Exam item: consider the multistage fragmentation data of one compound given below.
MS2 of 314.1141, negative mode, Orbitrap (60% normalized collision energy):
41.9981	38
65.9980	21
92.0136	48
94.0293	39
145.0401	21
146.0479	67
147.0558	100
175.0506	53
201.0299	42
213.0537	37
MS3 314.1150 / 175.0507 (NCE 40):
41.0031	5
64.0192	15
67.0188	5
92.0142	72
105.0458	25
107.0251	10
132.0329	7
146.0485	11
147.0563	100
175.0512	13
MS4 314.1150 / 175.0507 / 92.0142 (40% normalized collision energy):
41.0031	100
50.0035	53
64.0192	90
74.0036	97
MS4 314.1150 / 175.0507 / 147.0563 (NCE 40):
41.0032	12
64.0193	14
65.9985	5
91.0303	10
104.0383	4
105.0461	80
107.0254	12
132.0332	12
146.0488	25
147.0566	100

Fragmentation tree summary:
C16H16N3O4-, minus C7H9NO2 gives C9H7N2O2-, minus C4H5NO gives C5H2NO-
C16H16N3O4-, minus C7H9NO2 gives C9H7N2O2-, minus CO gives C8H7N2O-
Ion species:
[M-H]-
What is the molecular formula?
C16H17N3O4
Identify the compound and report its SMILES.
Cc1nc(-c2ccco2)[nH]c(=O)c1C(=O)N1CCC2CC2(O)C1
